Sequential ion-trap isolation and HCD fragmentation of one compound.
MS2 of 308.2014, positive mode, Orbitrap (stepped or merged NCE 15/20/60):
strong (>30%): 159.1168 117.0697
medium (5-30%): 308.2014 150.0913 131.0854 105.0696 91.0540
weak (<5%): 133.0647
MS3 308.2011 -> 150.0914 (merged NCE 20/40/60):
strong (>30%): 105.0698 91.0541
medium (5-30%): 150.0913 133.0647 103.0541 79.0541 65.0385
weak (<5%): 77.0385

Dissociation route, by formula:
C21H26NO+ -(C12H14)-> C9H12NO+
Q: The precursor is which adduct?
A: [M+H]+
Q: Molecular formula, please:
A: C21H25NO
Q: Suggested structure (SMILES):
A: CC(NC(=O)CCc1ccccc1)c1ccc2c(c1)CCCC2
